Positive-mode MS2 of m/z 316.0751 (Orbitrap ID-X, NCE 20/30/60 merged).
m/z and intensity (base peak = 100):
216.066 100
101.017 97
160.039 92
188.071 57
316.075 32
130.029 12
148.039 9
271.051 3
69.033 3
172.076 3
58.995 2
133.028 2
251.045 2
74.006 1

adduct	[M+H]+
neutral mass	315.0678
precursor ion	C15H14N3O3S+
fragments	216.066 C12H10NO3+, 188.071 C11H10NO2+, 160.039 C9H6NO2+, 148.039 C8H6NO2+, 130.029 C8H4NO+, 101.017 C3H5N2S+
formula	C15H13N3O3S
rdbe	11
groups	amide, imide, benzene ring, thiazole
smiles	O=C(CCCN1C(=O)c2ccccc2C1=O)Nc1nccs1
